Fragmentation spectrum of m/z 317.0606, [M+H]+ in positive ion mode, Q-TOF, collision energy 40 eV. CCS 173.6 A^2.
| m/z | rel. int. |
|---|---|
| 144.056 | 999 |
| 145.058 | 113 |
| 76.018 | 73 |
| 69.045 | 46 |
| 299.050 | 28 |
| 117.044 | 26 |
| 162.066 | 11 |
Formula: C15H10ClFN4O
Smiles: c1c(Cl)cc(F)cc1NC(=O)c1cc(-n2cccn2)ccn1
